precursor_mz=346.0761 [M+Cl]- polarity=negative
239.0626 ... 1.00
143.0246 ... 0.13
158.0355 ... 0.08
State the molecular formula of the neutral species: C17H14FN3O2
Best-matching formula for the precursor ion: C17H14ClFN3O2-
Top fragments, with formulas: 158.0355 C8H4N3O-; 143.0246 C8H3N2O-
In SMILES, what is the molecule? Fc1ccc(C(=O)Nc2ccc(-c3nnc(CC)o3)cc2)cc1
Instrument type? Orbitrap ID-X
CE: NCE 60%
